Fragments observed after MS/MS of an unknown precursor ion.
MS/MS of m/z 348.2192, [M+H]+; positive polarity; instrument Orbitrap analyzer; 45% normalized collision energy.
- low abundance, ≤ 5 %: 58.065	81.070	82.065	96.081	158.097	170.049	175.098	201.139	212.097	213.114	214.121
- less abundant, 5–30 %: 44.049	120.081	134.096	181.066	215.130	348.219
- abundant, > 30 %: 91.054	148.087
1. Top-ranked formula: C21H25N5
2. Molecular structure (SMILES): Cc1cc(N2CC3CN(Cc4ccccc4)CC3C2)n2nc(C)cc2n1
